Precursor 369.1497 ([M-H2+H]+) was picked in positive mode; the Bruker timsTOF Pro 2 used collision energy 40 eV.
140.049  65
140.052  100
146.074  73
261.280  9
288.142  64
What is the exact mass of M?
370.1576
Give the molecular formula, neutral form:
C18H22N6OS
Predicted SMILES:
Cc1cnc(C(C)CNC(=O)N2CCN(c3ncccc3C#N)CC2)s1
